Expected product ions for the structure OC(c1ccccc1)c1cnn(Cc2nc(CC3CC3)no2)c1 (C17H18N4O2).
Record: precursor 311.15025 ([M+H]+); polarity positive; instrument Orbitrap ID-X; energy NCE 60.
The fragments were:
|m/e|relative abundance|
|:---|:---|
|187.08666|14|
|169.07610|45|
|157.07596|92|
|140.04944|40|
|130.06508|18|
|115.05414|23|
|105.03341|40|
|95.04907|13|
|91.05411|34|
|81.04460|22|
|79.05410|22|
|55.05416|100|
